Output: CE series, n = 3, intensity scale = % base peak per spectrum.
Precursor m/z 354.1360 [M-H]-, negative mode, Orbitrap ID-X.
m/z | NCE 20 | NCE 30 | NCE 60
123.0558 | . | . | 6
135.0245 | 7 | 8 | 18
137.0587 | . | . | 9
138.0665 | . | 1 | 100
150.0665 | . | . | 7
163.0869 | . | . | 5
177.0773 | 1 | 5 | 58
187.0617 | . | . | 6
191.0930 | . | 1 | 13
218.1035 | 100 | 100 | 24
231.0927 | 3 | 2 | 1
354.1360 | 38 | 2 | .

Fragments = 191.0930 C9H11N4O-, 138.0665 C6H8N3O-
Formula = C18H18FN5O2
Smiles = Cc1cc(NC(=O)Cc2ccc(F)cc2)n(-c2nc(=O)c(C)c(C)[nH]2)n1
